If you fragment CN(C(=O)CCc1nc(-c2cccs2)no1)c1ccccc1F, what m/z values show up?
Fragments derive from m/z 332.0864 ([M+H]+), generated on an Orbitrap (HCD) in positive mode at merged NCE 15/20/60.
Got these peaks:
55.0178 | 12 C3H3O+
124.0556 | 27 C7H7FN+
126.0713 | 10 C7H9FN+
136.0216 | 6
152.0506 | 30 C8H7FNO+
179.0275 | 12 C8H7N2OS+
207.0224 | 8 C9H7N2O2S+
208.0770 | 100
